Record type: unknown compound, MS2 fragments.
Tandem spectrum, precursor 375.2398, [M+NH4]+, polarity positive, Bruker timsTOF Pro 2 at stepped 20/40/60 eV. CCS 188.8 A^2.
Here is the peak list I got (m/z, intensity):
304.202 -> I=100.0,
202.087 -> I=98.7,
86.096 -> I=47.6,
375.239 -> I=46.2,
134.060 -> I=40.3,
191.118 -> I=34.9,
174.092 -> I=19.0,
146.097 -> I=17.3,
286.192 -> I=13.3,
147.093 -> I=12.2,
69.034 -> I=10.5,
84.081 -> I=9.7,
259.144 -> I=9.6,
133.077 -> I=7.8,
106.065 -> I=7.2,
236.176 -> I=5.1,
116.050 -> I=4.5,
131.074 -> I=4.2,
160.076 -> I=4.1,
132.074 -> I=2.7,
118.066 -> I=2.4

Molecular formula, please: C20H27N3O3
Deduced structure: CC(=O)NCC1CCN(C(=O)c2ccccc2N(C)C(=O)C2CC2)CC1
